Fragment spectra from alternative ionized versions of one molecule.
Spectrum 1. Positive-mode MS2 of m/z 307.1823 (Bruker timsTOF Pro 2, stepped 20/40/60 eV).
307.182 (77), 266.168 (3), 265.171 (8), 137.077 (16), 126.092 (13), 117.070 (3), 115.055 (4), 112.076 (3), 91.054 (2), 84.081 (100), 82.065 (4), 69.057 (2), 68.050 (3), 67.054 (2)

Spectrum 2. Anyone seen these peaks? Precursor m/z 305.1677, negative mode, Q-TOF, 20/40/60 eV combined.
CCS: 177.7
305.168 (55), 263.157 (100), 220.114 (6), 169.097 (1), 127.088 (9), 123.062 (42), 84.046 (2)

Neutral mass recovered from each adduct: 306.1750 from 307.1823 as [M+H]+, 306.1750 from 305.1677 as [M-H]-.
{"formula": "C17H23FN2O2", "fragments": "from the [M-H]- precursor, 263.157 C15H20FN2O-; 220.114 C13H15FNO-; 127.088 C6H11N2O-; 123.062 C8H8F-", "smiles": "CC(=O)N1CCC(C)(C(=O)NCCc2ccc(F)cc2C)C1", "name": "1-acetyl-N-[2-(4-fluoro-2-methylphenyl)ethyl]-3-methylpyrrolidine-3-carboxamide"}
